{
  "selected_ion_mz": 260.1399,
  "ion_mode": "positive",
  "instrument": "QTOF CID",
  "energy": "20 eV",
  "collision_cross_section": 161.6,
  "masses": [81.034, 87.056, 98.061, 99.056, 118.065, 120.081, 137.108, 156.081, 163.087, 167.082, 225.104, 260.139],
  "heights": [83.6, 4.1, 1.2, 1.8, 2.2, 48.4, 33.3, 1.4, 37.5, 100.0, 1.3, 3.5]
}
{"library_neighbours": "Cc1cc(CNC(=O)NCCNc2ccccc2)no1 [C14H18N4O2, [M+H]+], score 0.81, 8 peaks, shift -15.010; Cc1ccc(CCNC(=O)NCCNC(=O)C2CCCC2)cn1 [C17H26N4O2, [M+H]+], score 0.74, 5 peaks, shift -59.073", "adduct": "[M+H]+", "neutral_mass": "259.1321", "formula": "C14H17N3O2", "fragments": "167.082 C8H11N2O2+; 120.081 C8H10N+; 81.034 C5H5O+", "groups": "aniline nitrogen, urea, benzene ring, furan", "smiles": "O=C(NCCNc1ccccc1)NCc1ccco1"}
